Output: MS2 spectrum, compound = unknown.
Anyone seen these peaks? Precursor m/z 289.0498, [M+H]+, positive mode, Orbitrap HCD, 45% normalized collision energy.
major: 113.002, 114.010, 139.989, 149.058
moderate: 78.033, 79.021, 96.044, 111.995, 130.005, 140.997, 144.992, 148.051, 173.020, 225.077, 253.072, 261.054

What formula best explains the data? C13H9ClN4O2. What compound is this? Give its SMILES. Clc1cnccc1C(=O)Nc1ccc2[nH]c(=O)[nH]c2c1.
